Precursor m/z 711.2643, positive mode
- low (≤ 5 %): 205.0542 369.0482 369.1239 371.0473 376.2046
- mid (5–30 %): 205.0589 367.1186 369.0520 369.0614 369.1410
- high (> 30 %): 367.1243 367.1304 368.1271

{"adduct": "[2M+Na]+", "formula": "C18H20N2O5", "fragments": "205.0589 C8H10N2NaO3+", "smiles": "CC(NC(=O)c1ccoc1)C(=O)NC(C)(C)c1ccc2c(c1)OCO2", "instrument": "Bruker timsTOF Pro 2", "collision_energy": "40 eV", "ccs": "250.4"}
